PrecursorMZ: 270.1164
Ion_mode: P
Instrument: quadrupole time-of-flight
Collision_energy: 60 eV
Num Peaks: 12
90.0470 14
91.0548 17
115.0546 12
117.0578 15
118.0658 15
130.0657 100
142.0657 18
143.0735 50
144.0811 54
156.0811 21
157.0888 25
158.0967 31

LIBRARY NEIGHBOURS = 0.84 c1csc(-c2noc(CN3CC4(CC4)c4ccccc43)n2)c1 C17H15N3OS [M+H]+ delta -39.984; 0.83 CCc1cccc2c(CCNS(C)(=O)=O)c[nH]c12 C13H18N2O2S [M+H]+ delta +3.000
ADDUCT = [M+H]+
FORMULA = C13H19NO3S
FRAGMENTS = 158.0967 C11H12N+, 157.0888 C11H11N+, 156.0811 C11H10N+, 144.0811 C10H10N+, 143.0735 C10H9N+, 118.0658 C8H8N+, 117.0578 C8H7N+, 91.0548 C7H7+
SMILES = Cc1ccc(NCC2(C)COC2)cc1S(C)(=O)=O
